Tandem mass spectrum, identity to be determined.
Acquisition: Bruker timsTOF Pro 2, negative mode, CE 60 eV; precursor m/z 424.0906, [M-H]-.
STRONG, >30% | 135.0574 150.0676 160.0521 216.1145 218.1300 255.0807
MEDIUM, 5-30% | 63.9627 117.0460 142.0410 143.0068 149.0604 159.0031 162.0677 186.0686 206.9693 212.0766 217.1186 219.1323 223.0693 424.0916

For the [M-H]- case the neutral comes to 424.0906 + 1.0073 = 425.0979 Da.
233 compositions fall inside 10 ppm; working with C19H21ClFN3O3S (+0.6 ppm; RDBE 10).
Reading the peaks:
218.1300 C12H16N3O-, loss of C7H4ClFO2S
216.1145 C12H14N3O-, loss of C7H6ClFO2S
206.9693 C7H5ClFO2S-, loss of C12H15N3O
162.0677 C8H8N3O-, loss of C11H12ClFO2S
160.0521 C8H6N3O-, loss of C11H14ClFO2S
150.0676 C7H8N3O-, loss of C12H12ClFO2S
143.0068 C7H5ClF-, loss of C12H15N3O3S
Fragment-to-structure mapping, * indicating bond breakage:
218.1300 *Nc1cc(C(N)=O)ccc1N1CCCCC1
216.1145 *Nc1cc(C(N)=O)ccc1N1CCCCC1
206.9693 *S(=O)(=O)c1cc(C)c(F)cc1Cl
143.0068 *c1cc(C)c(F)cc1Cl
It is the C19H21ClFN3O3S compound drawn as Cc1cc(S(=O)(=O)Nc2cc(C(N)=O)ccc2N2CCCCC2)c(Cl)cc1F.
